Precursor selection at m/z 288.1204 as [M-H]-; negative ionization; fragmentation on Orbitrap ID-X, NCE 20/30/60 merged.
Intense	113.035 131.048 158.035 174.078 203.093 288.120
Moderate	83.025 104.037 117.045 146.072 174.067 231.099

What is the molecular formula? C12H15N7O2. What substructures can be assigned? amide; primary amine; benzene ring. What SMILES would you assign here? Cn1nnnc1-c1cccc(NC(=O)CNC(=O)CN)c1.
